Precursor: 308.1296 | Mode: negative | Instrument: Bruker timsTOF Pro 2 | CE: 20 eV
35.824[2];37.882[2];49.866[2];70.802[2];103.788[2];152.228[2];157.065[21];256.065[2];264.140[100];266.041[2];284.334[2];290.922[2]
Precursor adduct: [M-H]-. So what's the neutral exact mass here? 309.1365. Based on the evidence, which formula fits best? C19H19NO3. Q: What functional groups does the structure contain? carboxylic acid; amide; benzene ring. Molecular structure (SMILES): Cc1ccccc1C1CC1C(=O)Nc1cccc(CC(=O)O)c1. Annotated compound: rac-2-{3-[(1R,2R)-2-(2-methylphenyl)cyclopropaneamido]phenyl}acetic acid.
